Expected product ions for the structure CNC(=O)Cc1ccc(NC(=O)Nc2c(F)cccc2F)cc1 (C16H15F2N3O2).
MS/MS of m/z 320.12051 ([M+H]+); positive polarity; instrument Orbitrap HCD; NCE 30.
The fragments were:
106.06501	999	C7H8N+
129.02122	26	C8H3NO+
130.04619	390	C6H6F2N+
132.04433	79	C8H6NO+
134.05994	81	C8H8NO+
165.10207	38	C9H13N2O+
191.08142	412	C10H11N2O2+
261.08328	341	C14H11F2N2O+
289.07843	909	C15H11F2N2O2+
